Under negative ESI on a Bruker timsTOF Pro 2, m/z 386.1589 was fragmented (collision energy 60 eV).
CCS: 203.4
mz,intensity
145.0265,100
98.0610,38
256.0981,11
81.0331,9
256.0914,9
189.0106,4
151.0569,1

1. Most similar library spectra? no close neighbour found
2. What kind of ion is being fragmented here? [M+HCOO]-
3. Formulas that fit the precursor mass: C13H28NO7P (+1.1 ppm), C18H22F3NO2 (+1.3 ppm), C12H25ClFN5O3 (-6.7 ppm), C18H28ClNOS (+7.9 ppm), C16H21F6N (+8.4 ppm); 45 CHNOPSFCl formulas within 10 ppm
4. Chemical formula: C18H22F3NO2
5. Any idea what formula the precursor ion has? C19H23F3NO4-
6. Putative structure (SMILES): CC1CC1C(=O)NC(c1cccc(C(F)(F)F)c1)C1CCOCC1
